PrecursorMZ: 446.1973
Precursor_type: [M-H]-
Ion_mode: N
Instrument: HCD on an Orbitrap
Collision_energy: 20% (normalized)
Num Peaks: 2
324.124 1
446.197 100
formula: C27H29NO5
smiles: C12=C(C(=O)CC(c3ccc(OC)cc3)C1)C(c1ccc(OCC)cc1)C(C(=O)OC)=C(C)N2
name: methyl 4-(4-ethoxyphenyl)-7-(4-methoxyphenyl)-2-methyl-5-oxo-1,4,5,6,7,8-hexahydroquinoline-3-carboxylate
